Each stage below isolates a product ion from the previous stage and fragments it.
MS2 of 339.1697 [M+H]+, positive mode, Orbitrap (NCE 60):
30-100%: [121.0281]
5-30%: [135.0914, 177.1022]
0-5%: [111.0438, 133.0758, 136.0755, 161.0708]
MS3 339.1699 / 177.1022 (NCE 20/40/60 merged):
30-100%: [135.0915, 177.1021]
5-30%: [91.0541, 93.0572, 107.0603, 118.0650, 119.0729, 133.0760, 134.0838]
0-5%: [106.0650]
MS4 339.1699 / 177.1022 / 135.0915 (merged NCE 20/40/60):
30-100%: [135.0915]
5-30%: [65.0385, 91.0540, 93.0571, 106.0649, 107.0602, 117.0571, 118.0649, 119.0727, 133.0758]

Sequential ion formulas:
C20H23N2O3+, minus C10H10O2 gives C10H13N2O+, minus C2H2O gives C8H11N2+
Top-ranked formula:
C20H22N2O3
Any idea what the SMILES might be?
CC(=O)N1CCc2ccc(NC(=O)c3ccc(OC(C)C)cc3)cc21
